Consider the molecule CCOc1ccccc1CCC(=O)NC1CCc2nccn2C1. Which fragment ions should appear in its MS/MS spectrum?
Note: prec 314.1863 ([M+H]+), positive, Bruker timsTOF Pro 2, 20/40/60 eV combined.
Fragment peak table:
Strong: 314.1871
Medium: 82.0529 / 91.0550 / 95.0611 / 107.0510 / 119.0614 / 121.0769 / 135.0814 / 138.1034 / 139.0883 / 164.0827
Weak: 69.0452 / 77.0390 / 81.0453 / 83.0603 / 106.0532 / 137.0951 / 149.0606
